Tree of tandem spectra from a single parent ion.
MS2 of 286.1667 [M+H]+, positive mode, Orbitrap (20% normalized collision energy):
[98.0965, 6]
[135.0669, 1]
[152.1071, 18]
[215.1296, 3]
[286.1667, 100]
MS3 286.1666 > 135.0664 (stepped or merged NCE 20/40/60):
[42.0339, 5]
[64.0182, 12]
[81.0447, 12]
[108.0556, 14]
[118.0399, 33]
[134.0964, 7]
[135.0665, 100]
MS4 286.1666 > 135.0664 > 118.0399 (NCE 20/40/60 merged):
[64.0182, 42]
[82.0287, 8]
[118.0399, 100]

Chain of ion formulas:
C15H20N5O+ -(C9H13NO)-> C6H7N4+ -(H3N)-> C6H4N3+
Anyone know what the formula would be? C15H19N5O
Which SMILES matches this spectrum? C=CC(=O)N1CC(Nc2ncnc3[nH]ccc23)CCC1C
